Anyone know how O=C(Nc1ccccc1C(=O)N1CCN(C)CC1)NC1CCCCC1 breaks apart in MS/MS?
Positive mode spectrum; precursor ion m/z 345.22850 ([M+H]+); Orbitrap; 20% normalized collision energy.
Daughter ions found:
# low [<5%]
245.12837 [C14H17N2O2+]
# mid [5-30%]
101.10691 [C5H13N2+]	120.04408 [C7H6NO+]	246.12364 [C13H16N3O2+]
# high [>30%]
220.14421 [C12H18N3O+]
